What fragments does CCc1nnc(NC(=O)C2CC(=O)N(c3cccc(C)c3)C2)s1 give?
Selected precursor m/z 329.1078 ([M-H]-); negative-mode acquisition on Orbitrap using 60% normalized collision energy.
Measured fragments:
below 5%: m/z 41.9980 [CNO-]	66.0344 [C4H4N-]	72.9863	79.0298 [C4H3N2-]	80.0138 [C4H2NO-]	122.0719	200.0716 [C12H10NO2-]	210.0342 [C8H8N3O2S-]	212.0828
5-30%: m/z 41.0140	57.9752	96.0087 [C4H2NO2-]	122.0118	128.0284 [C4H6N3S-]	138.0304	160.0765 [C10H10NO-]
above 30% of base peak: m/z 123.0197 [C5H3N2O2-]	188.0714 [C11H10NO2-]	242.0937
